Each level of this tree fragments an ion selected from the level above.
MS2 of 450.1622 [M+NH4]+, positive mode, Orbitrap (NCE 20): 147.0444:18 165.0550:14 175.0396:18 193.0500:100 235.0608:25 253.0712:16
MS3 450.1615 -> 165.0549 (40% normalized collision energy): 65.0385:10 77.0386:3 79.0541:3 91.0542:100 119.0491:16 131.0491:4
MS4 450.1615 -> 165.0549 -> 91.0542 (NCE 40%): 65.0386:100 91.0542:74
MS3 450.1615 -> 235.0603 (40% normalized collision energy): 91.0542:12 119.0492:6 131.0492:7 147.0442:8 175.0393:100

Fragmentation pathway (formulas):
C18H28NO12+ -(C9H19NO9)-> C9H9O3+ -(C2H2O3)-> C7H7+
C18H28NO12+ -(C6H17NO7)-> C12H11O5+
FORMULA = C18H24O12
SMILES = CC(=O)OCC1=CC(O)C2C(C(=O)O)=COC(OC3OC(CO)C(O)C(O)C3O)C12
NAME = Asperulosidic acid
